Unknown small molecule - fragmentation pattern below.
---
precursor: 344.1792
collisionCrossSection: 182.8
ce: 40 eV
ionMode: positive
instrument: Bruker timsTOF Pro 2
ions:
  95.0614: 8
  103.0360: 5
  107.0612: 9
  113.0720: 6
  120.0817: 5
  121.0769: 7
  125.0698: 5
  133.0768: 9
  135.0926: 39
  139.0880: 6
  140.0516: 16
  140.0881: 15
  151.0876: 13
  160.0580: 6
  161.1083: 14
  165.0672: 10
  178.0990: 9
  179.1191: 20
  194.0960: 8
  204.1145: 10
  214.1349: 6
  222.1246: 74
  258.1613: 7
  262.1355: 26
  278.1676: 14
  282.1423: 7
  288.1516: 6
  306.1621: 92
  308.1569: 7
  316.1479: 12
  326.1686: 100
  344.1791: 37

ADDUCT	[M+H]+
FORMULA	C16H23F2N3O3
SMILES	O=C(N1CCC(c2ccnn2CCO)CC1)C(F)(F)C1(O)CCC1
NAME	2,2-difluoro-2-(1-hydroxycyclobutyl)-1-{4-[1-(2-hydroxyethyl)-1H-pyrazol-5-yl]piperidin-1-yl}ethan-1-one
